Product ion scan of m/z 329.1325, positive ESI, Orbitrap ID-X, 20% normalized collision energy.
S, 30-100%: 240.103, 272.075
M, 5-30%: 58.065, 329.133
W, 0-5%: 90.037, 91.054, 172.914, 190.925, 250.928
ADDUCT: [M+H]+
NEUTRAL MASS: 328.1245
FRAGMENTS: 272.075 C15H14NO2S+; 240.103 C15H14NO2+; 58.065 C3H8N+
FORMULA: C18H20N2O2S
RDBE: 10
CLASS: Organoheterocyclic compounds > Quinolines and derivatives > Benzoquinolines
GROUPS: methoxy, primary amine, thioether, benzene ring, pyridine
SMILES: c1cc2nc3ccc(OC)cc3c(SCCCN)c2cc1OC
